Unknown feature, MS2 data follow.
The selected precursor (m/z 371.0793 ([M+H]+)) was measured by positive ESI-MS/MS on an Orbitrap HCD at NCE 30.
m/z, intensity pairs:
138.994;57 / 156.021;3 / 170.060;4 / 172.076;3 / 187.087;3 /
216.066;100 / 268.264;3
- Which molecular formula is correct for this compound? C19H15ClN2O4
- Inferred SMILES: O=C(NC(Cc1cc(=O)[nH]c2ccccc12)C(=O)O)c1ccc(Cl)cc1
- Proper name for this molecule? rebamipide
